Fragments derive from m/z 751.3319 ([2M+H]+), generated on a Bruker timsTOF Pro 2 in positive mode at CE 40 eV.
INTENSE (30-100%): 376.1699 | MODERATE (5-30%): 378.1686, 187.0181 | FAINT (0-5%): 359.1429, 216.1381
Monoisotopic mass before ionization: 375.1617. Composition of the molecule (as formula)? C19H25N3O3S. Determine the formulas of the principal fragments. 216.1381 C14H18NO+. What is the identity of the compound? 1-methyl-5-[4-(2-phenylethyl)piperidine-1-carbonyl]-1H-pyrrole-3-sulfonamide. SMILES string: c1c(S(N)(=O)=O)cc(C(=O)N2CCC(CCc3ccccc3)CC2)n1C.
